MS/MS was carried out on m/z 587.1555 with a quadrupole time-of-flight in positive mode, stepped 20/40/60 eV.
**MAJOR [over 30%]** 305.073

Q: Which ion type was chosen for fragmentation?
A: [2M+Na]+
Q: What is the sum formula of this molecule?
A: C16H14N2OS
Q: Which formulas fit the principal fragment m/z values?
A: 305.073 C16H14N2NaOS+
